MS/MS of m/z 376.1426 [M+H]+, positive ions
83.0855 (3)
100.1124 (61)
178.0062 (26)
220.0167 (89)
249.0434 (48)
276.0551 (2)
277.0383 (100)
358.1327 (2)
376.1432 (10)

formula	C19H22ClN3O3
fragments	277.0383 C13H10ClN2O3+, 220.0167 C11H7ClNO2+, 100.1124 C6H14N+
smiles	Cc1onc(-c2ccccc2Cl)c1C(=O)NCC(=O)NC1CCCCC1
instrument	Bruker timsTOF Pro 2
collision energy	20 eV
ccs	192.9
